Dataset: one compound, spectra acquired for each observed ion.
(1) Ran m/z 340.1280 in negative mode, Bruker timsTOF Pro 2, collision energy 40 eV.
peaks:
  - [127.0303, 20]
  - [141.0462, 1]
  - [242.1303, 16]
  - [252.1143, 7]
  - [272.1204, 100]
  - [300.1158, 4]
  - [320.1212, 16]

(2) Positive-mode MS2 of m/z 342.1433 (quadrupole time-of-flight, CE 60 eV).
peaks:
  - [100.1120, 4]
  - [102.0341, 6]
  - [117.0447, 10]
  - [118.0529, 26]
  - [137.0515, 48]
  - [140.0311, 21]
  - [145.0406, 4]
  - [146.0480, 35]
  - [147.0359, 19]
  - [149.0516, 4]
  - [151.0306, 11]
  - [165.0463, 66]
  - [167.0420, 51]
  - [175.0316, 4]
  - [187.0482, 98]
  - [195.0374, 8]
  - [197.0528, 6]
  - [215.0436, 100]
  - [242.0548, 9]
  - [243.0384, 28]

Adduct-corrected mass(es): 341.1353 from 340.1280 as [M-H]-; 341.1360 from 342.1433 as [M+H]+.
Based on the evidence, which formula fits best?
C16H18F3N3O2
Give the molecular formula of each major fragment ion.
from the [M+H]+ precursor, 243.0384 C10H6F3N2O2+, 215.0436 C9H6F3N2O+, 187.0482 C8H6F3N2+, 167.0420 C8H5F2N2+, 146.0480 C8H6N2O+
Assigned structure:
CCN(CC1CC1)C(=O)c1ccc2[nH]c(=O)n(CC(F)(F)F)c2c1
